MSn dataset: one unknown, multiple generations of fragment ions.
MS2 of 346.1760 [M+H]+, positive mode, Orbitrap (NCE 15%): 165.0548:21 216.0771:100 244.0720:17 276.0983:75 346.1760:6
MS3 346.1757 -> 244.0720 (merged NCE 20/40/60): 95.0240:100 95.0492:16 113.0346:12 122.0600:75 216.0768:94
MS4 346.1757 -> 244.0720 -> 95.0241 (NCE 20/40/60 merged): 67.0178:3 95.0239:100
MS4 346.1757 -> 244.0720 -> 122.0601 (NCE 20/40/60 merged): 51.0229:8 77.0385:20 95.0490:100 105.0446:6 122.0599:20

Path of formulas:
C18H24N3O4+ -(C6H14O)-> C12H10N3O3+ -(C8H7NO2)-> C4H3N2O+
C18H24N3O4+ -(C6H14O)-> C12H10N3O3+ -(C5H2N2O2)-> C7H8NO+
- What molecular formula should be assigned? C18H23N3O4
- Translate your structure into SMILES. CCC(CC)n1nccc1C(=O)NC(C(=O)OC)c1cccc(O)c1
